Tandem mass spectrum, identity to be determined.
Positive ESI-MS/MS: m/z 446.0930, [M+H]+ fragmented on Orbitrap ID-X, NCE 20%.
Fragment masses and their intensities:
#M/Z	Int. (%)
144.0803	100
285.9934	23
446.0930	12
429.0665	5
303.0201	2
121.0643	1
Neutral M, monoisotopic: 445.0863
Elemental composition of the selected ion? C21H21ClN3O4S+
Determine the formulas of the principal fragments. 429.0665 C21H18ClN2O4S+, 285.9934 C11H9ClNO4S+, 144.0803 C10H10N+
Composition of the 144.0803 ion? C10H10N+
Name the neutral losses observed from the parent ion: H3N (ammonia) to 429.0665
Assigned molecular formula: C21H20ClN3O4S
Total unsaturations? 13
Structural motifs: amide, lactam, sulfonamide, benzene ring, indole, aryl chloride
Annotated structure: C(=O)(NCCc1c[nH]c2ccccc12)c1ccc(N2C(=O)C(C)CS2(=O)=O)cc1Cl
